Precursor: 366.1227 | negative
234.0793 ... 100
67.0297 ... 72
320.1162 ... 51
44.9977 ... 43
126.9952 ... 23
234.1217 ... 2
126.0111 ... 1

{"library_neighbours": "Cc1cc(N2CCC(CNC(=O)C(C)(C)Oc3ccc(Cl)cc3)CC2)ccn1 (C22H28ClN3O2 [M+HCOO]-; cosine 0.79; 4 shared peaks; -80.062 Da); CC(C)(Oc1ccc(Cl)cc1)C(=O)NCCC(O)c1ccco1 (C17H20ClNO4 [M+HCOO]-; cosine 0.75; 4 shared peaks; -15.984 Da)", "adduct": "[M+HCOO]-", "candidate_formulas": "C16H20ClN3O2 (+0.3 ppm), C13H23NO6S (-0.3 ppm), C12H21FN3O4P (-2.7 ppm); 22 CHNOPSFCl formulas within 5 ppm", "formula": "C16H20ClN3O2", "fragments": "320.1162 C16H19ClN3O2-; 126.9952 C6H4ClO-; 67.0297 C3H3N2-", "neutral_losses": "CH2O2 (formic acid from the adduct) to 320.1162", "smiles": "CC(C)(Oc1ccc(Cl)cc1)C(=O)NCCCn1ccnc1", "instrument": "Orbitrap ID-X", "collision_energy": "stepped or merged NCE 15/20/60"}
